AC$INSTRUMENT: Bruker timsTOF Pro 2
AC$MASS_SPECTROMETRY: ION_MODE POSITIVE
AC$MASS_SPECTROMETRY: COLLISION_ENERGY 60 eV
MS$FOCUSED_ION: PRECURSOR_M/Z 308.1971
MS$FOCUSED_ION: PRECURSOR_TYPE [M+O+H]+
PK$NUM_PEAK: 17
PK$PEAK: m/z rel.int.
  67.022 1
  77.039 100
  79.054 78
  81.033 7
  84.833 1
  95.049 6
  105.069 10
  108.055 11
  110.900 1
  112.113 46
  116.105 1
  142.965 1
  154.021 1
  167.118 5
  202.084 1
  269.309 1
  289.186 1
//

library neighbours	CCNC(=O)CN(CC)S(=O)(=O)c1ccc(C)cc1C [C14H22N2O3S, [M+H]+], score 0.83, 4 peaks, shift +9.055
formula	C16H25N3O2
fragments	112.113 C7H14N+, 79.054 C6H7+, 77.039 C6H5+
smiles	CC1(C)CCN(CCNC(=O)NC2CC2c2ccco2)C1
